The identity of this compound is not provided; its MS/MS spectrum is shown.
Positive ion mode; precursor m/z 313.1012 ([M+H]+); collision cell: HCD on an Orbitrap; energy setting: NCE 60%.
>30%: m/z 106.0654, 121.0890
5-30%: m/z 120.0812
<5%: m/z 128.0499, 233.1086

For [M+H]+ the neutral molecule weighs 313.1012 - 1.0073 = 312.0939.
Candidates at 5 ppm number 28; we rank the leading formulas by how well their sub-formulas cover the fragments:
C14H17FN2O3S -1.5 ppm, 100%
C8H18FN6O2PS +1.8 ppm, 100%
C17H16N2O2S +2.2 ppm, 100%
C12H11F3N6O -2.3 ppm, 100%
C10H16N8S2 0.0 ppm, 99%
C17H16N2O2S and C12H11F3N6O tie on the fragments. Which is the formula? C17H16N2O2S (+2.2 ppm, RDBE 11).
MS2 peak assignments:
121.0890 C8H11N+, loss of C9H6NO2S
120.0812 C8H10N+, loss of C9H7NO2S
106.0654 C7H8N+, loss of C10H9NO2S
Substructures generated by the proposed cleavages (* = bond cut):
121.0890 *Nc1ccc(C)cc1C
120.0812 *Nc1ccc(C)cc1C
Our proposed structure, O=S(=O)(Nc1ccc(C)cc1C)c1cccc2cccnc12, matches the formula C17H16N2O2S.
